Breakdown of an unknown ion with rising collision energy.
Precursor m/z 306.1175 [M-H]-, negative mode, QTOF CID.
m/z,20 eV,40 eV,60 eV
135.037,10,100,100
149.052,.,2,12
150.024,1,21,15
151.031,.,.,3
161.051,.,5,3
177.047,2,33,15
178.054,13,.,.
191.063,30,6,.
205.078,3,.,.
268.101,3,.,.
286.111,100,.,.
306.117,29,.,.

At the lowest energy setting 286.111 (C14H13FN5O-) is the base peak; at the highest, 135.037 (C7H4FN2-) is.
For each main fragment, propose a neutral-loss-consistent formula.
286.111 C14H13FN5O-, 191.063 C10H8FN2O-, 177.047 C9H6FN2O-, 149.052 C8H6FN2-, 135.037 C7H4FN2-
Which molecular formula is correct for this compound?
C14H15F2N5O
Any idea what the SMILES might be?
c1(CN2CCC(=O)Nc3cc(F)ccc32)ncnn1CCF
